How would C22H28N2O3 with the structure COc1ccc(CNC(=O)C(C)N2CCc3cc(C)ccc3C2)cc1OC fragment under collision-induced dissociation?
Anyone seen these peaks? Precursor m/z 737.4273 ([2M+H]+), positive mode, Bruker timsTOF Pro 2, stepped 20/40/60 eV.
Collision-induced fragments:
**INTENSE (above 30% of base peak)** 369.217; 174.127
**MODERATE (5-30%)** 151.076
**FAINT (below 5%)** 175.126
